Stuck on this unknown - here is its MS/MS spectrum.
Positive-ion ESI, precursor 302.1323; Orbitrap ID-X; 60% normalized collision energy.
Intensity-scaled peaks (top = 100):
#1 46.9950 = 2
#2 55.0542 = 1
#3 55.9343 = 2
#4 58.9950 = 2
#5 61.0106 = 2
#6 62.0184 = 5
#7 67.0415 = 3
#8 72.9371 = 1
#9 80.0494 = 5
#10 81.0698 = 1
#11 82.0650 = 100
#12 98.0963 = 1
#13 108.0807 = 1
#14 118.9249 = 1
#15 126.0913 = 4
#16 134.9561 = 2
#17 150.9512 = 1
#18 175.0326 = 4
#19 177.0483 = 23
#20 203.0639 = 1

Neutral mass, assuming [M+H]+: 302.1323 - 1.0073 = 301.1250 Da.
Only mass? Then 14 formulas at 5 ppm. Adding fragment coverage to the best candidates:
C16H19N3OS +0.5 ppm, 95%
C15H21ClFNO2 +1.8 ppm, 88%
C13H20FN3O2S -3.3 ppm, 92%
Selected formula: C16H19N3OS (error +0.5 ppm, RDBE 9).
Breaking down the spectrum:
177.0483 C9H9N2S+, loss of C7H11NO
175.0326 C9H7N2S+, loss of C7H13NO
126.0913 C7H12NO+, loss of C9H8N2S
82.0650 C5H8N+, loss of C11H12N2OS
80.0494 C5H6N+, loss of C11H14N2OS
67.0415 C4H5N+, loss of C12H15N2OS
Identified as O=C(CCC1CCNC1)Nc1ccc(-c2nccs2)cc1 (molecular formula C16H19N3OS).
